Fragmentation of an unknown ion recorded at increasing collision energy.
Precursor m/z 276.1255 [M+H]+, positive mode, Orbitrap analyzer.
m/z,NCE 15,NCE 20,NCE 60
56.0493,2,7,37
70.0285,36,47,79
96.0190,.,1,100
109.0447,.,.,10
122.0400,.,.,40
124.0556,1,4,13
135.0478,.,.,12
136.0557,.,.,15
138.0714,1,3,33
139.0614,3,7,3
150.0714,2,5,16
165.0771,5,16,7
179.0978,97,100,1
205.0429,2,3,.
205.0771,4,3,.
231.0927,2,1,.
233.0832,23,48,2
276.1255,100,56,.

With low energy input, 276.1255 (C13H15FN5O+) is the prominent product ion; with high energy input, 96.0190 (C3H2N3O+) is.
Assign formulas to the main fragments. 233.0832 C11H10FN4O+; 179.0978 C10H12FN2+; 165.0771 C7H9N4O+; 150.0714 C9H9FN+; 138.0714 C8H9FN+; 136.0557 C8H7FN+; 135.0478 C8H6FN+; 124.0556 C7H7FN+
Elemental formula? C13H14FN5O
Structural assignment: O=C(c1cn[nH]n1)N1CCN(c2ccc(F)cc2)CC1
